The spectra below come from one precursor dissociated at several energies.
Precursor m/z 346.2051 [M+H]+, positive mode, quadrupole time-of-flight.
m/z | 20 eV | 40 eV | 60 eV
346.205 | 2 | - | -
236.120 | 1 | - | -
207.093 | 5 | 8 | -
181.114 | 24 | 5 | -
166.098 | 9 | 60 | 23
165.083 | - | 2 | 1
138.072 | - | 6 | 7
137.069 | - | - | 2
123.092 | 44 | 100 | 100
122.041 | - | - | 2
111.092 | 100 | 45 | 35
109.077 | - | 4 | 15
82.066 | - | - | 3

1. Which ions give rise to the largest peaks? 181.114 C10H14FN2+, 166.098 C8H12N3O+, 111.092 C6H11N2+
2. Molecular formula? C18H24FN5O
3. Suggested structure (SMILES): Cc1nn(C)c(C)c1CNC(=O)N1CCN(c2ccccc2F)CC1
